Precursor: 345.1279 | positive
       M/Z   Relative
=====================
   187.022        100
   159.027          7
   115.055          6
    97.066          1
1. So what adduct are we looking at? [M+H]+
2. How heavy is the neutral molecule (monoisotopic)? 344.1195
3. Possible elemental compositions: C10H22ClFN6O2S (+2.5 ppm), C18H20N2O3S (+3.4 ppm), C16H17FN6S (-3.8 ppm), C11H17FN8O2S (+7.9 ppm); 79 CHNOPSFCl formulas within 10 ppm
4. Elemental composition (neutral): C18H20N2O3S
5. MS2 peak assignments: 187.022 C11H7OS+, 159.027 C10H7S+
6. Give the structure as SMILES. NC(=O)C1(CNC(=O)c2sccc2-c2ccccc2)CCOCC1
7. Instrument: Bruker timsTOF Pro 2
8. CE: 40 eV
9. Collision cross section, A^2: 255.0
